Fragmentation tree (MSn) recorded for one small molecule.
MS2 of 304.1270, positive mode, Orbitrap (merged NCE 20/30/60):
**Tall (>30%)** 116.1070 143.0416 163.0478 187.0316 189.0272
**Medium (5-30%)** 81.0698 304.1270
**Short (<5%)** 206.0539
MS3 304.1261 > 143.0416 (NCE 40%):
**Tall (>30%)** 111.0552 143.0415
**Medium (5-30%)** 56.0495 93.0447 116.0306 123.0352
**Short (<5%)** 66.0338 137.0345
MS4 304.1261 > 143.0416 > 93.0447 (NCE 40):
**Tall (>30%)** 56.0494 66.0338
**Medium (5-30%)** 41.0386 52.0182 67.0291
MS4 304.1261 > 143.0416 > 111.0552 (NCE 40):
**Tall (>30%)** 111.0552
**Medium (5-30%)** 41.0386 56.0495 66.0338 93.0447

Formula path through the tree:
C13H17F3N3O2+ -(C7H12FNO2)-> C6H5F2N2+ -(CF2)-> C5H5N2+
Q: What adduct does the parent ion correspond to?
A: [M+H]+
Q: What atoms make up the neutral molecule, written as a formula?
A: C13H16F3N3O2
Q: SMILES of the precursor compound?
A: O=C(Nc1ccc(C(F)(F)F)nc1)NC1(CO)CCCC1
